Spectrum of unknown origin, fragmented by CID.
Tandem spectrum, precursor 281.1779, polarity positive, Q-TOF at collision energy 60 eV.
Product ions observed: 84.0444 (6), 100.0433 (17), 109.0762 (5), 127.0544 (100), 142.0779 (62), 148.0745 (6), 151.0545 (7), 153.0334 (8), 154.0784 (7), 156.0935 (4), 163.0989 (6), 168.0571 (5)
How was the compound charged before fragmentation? [M+H]+
Uncharged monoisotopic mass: 280.1699
Give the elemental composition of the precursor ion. C14H22FN4O+
Major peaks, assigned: 168.0571 C7H7FN3O+; 156.0935 C7H11FN3+; 154.0784 C7H9FN3+; 142.0779 C6H9FN3+; 109.0762 C6H9N2+; 84.0444 C4H6NO+
Propose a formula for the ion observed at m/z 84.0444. C4H6NO+
Assign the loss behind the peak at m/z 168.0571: C7H15N
Neutral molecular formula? C14H21FN4O
Number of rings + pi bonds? 6
Which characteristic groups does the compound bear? lactam; aniline nitrogen; pyrimidine; aryl fluoride
Write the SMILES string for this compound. CCc1ncnc(NC2CC(=O)N(C(C)(C)C)C2)c1F
